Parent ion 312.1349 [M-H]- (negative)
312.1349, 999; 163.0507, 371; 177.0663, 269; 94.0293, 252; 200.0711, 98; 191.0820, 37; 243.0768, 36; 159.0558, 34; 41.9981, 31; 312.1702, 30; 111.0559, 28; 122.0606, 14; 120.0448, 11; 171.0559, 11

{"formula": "C17H19N3O3", "smiles": "COc1cccc(N2CCN(C(=O)c3cccc(=O)[nH]3)CC2)c1", "instrument": "Orbitrap ID-X", "collision_energy": "NCE 20"}
